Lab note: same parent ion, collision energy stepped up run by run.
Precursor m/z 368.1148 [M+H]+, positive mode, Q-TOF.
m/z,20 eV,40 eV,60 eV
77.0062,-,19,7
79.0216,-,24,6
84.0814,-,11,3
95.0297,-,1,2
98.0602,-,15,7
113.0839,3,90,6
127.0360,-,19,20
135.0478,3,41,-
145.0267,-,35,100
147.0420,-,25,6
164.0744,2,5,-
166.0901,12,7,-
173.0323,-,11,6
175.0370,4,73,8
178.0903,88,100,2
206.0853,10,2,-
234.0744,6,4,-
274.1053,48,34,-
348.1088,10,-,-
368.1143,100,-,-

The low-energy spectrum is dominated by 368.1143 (C15H21F3NO4S+), the high-energy spectrum by 145.0267 (C7H4F3+).
Note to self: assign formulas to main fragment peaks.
274.1053 C13H15F3NO2+; 178.0903 C7H16NO2S+; 175.0370 C8H6F3O+; 166.0901 C6H16NO2S+; 147.0420 C7H6F3+; 145.0267 C7H4F3+; 135.0478 C5H11O2S+; 113.0839 C6H11NO+
Give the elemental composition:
C15H20F3NO4S
Annotated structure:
CCS(=O)(=O)CC(C)N(C)C(=O)COc1ccc(C(F)(F)F)cc1
